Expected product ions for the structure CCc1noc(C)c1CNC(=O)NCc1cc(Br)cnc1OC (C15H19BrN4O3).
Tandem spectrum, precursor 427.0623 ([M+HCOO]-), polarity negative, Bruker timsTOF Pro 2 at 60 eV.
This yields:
short:
270.115
medium:
118.029 [C7H4NO-], 119.025 [C6H3N2O-], 145.029, 146.035 [C7H4N3O-], 146.040, 214.983 [C7H8BrN2O-], 269.103 [C14H13N4O2-]
tall:
78.918 [Br-]
Ion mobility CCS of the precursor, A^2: 204.7
